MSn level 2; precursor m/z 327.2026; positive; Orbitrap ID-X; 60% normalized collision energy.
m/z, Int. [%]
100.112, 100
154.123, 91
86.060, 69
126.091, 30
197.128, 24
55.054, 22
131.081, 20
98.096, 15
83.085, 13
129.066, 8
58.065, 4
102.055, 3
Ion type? [M+H]+. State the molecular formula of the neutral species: C15H26N4O4. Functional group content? amide, urea, morpholine. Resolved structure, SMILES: NC(=O)C1CN(C(=O)NCCC(=O)N2CCCCCC2)CCO1.
